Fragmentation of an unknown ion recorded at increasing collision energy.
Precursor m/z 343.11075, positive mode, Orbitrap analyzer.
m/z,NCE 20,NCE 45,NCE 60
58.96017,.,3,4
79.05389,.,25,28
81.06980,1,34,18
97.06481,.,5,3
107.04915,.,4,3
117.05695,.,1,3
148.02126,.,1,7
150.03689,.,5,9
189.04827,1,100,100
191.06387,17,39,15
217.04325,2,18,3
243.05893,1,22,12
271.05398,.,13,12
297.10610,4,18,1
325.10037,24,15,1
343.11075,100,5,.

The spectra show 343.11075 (C18H19N2O3S+) as the strongest signal at low energy, with 189.04827 (C10H9N2S+) taking its place at high energy.
ADDUCT	[M+H]+
FORMULA	C18H18N2O3S
SMILES	Cc1nc(-c2ccc(NC(=O)C3CC=CCC3C(=O)O)cc2)cs1
NAME	6-{[4-(2-methyl-1,3-thiazol-4-yl)anilino]carbonyl}-3-cyclohexene-1-carboxylic acid
